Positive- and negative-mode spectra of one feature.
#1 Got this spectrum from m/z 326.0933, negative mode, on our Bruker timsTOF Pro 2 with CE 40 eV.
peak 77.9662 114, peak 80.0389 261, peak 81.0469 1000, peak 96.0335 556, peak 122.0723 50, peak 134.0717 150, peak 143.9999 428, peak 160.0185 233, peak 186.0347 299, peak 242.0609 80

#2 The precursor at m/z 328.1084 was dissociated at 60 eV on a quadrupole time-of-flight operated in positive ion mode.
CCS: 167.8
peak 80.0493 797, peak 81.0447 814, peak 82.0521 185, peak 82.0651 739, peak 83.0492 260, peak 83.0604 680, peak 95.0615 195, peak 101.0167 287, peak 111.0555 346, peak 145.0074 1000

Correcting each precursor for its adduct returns 327.1006 from 326.0933 as [M-H]-, 327.1011 from 328.1084 as [M+H]+.
Based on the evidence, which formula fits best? C12H17N5O4S
Annotated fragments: from the [M+H]+ precursor, 145.0074 C4H5N2O2S+, 83.0604 C4H7N2+, 82.0651 C5H8N+, 81.0447 C4H5N2+, 80.0493 C5H6N+
Name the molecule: 2-methyl-N-{[(2R,5S)-5-(3-methyl-1,2,4-oxadiazol-5-yl)oxolan-2-yl]methyl}-1H-imidazole-5-sulfonamide
Connectivity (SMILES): n1c(C)noc1C1CCC(CNS(=O)(=O)c2cnc(C)[nH]2)O1
